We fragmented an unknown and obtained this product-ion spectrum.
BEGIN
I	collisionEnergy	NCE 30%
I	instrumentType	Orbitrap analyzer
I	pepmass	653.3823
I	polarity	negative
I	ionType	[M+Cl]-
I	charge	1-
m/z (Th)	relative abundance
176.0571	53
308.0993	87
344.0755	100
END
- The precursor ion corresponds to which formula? C36H58ClO8-
- Identify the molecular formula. C36H58O8
- Sum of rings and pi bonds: 8
- Assign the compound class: Prenol lipids
- Classify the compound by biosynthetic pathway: Terpenoids; Triterpenoids
- Which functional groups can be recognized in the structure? alcohol; glycoside
- 2D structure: CC1OC(OC2CCC3(C)C(CCC4(C)C3C=CC3=C5CC(C)(C)CCC5(CO)C(O)CC34C)C2(C)CO)C(O)C(O)C1O
- Assigned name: Prosapogenin D
- Anyone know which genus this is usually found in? Bupleurum
